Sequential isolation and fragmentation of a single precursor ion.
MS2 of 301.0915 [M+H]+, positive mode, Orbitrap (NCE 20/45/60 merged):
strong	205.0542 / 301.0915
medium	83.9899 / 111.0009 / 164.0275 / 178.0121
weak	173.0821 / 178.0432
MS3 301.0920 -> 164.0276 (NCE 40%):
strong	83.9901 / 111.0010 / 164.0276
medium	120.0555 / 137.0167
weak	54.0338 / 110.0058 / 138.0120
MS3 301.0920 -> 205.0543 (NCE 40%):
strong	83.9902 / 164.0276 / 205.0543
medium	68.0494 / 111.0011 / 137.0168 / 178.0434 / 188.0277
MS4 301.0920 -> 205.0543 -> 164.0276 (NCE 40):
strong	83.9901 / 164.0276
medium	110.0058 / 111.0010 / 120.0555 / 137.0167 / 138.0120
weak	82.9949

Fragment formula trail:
C15H14FN4S+ -(C6H5F)-> C9H9N4S+ -(C2H3N)-> C7H6N3S+
So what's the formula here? C15H13FN4S. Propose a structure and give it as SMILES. Cc1cc(C)n(-c2nccnc2Sc2ccccc2F)n1.
